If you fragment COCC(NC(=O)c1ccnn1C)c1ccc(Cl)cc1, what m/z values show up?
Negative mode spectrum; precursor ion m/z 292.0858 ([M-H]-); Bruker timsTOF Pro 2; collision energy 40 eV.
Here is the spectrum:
Mid-size peaks, 5 to 30%: 123.056 [C6H7N2O-] / 164.997 / 179.998 / 260.060 [C13H11ClN3O-]
Big peaks, over 30%: 81.045 [C4H5N2-] / 178.007 [C9H5ClNO-]
